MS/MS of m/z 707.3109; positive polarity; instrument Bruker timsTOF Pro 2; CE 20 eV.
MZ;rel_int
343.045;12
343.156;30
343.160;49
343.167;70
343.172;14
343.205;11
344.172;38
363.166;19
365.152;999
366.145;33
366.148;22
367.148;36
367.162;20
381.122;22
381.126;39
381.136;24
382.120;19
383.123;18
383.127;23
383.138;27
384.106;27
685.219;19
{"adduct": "[2M+Na]+", "formula": "C16H26N2O4S"}
